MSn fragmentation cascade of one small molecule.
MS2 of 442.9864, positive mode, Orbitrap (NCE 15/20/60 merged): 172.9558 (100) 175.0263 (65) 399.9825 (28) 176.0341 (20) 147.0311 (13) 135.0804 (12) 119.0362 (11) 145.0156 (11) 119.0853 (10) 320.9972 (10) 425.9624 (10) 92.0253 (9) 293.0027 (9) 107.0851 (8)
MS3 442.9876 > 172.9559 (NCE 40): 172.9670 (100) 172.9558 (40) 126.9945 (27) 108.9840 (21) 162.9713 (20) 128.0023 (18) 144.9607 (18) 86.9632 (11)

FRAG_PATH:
C17H13Cl2N2O6S+ -(C10H10N2O5S)-> C7H3Cl2O+
Which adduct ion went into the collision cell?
[M+H]+
Formula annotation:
C17H12Cl2N2O6S
Proper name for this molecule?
Lirimilast
Proposed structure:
CS(=O)(=O)Oc1ccc2c(NC(N)=O)c(C(=O)c3ccc(Cl)cc3Cl)oc2c1
